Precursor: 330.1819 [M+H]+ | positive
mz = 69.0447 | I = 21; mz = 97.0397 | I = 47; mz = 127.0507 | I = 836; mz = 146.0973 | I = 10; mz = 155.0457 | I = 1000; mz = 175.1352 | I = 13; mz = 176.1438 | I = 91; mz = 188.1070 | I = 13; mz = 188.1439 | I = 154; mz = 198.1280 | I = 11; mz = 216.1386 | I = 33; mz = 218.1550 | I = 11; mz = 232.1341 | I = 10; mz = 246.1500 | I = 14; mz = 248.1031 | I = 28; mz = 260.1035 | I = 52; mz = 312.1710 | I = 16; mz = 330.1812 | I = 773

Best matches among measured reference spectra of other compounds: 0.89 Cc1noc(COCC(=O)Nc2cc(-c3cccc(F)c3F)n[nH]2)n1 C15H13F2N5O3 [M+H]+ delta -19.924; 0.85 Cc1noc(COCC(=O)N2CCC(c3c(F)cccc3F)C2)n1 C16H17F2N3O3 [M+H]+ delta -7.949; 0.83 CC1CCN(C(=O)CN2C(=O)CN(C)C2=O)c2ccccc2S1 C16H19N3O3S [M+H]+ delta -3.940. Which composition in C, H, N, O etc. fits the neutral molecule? C18H23N3O3. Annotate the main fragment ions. 260.1035 C13H14N3O3+; 188.1439 C13H18N+; 176.1438 C12H18N+; 155.0457 C6H7N2O3+; 127.0507 C5H7N2O2+. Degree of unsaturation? 9. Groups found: amide; benzene ring. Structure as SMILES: CCCC1CCc2ccccc2N1C(=O)COCc1nc(C)no1. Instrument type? Bruker timsTOF Pro 2. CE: 20 eV. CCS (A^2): 178.7.
